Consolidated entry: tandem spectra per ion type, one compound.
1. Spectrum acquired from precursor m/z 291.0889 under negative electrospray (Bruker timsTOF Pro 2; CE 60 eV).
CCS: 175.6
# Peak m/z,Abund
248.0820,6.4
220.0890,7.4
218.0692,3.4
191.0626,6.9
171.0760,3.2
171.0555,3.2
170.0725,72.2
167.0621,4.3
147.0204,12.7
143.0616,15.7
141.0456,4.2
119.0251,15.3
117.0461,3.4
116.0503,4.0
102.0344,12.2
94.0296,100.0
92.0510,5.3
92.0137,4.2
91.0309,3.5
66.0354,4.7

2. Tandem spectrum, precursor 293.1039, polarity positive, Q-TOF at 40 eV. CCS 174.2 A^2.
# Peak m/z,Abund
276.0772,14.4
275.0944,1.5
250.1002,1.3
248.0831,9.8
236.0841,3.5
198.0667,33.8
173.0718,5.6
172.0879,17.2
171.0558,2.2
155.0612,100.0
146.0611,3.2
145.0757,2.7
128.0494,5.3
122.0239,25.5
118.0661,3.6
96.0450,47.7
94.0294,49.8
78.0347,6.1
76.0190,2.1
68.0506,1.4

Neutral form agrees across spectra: 292.0962 from 291.0889 as [M-H]-, 292.0966 from 293.1039 as [M+H]+.
Molecular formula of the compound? C16H12N4O2
Assigned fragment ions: from the [M+H]+ precursor, 198.0667 C11H8N3O+, 155.0612 C10H7N2+, 122.0239 C6H4NO2+, 96.0450 C5H6NO+, 94.0294 C5H4NO+
2D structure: O=C(Nc1ccc(-c2ccccn2)cn1)c1cncc(O)c1
